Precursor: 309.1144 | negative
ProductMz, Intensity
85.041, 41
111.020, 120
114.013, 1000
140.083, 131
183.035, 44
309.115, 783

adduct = [M-H]-
formula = C12H18N6O2S
smiles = Cc1nnc(NC(=O)NC(C)c2nc(C(C)(C)C)no2)s1
instrument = Bruker timsTOF Pro 2
collision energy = 20 eV
ccs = 184.0
